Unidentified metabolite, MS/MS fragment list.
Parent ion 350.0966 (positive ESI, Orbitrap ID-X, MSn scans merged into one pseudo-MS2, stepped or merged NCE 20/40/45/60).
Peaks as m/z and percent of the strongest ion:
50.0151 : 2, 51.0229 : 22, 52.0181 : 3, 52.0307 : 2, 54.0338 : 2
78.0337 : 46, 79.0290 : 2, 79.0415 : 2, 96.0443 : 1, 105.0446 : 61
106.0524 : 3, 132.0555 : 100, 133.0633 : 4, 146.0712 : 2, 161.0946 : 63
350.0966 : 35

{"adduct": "[M+H]+", "formula": "C16H16FN3O3S", "smiles": "CCn1cnc2cc(NS(=O)(=O)c3ccc(OC)c(F)c3)ccc21", "name": "N-(1-ethyl-1H-benzimidazol-5-yl)-3-fluoro-4-methoxybenzenesulfonamide"}
